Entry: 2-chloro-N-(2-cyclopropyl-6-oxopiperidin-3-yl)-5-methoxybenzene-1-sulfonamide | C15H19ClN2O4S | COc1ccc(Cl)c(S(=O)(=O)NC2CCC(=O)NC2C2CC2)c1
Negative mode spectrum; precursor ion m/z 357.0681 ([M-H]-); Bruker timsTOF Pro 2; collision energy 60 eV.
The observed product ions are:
# High [>30%]
77.965 / 105.021 / 121.016 / 140.998 / 156.022
# Mid [5-30%]
79.980 / 141.983 / 153.102 / 168.983 / 204.961 / 219.983
# Low [<5%]
63.962 / 120.008 / 125.987 / 126.996 / 142.991 / 151.087
Collision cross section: 188.8
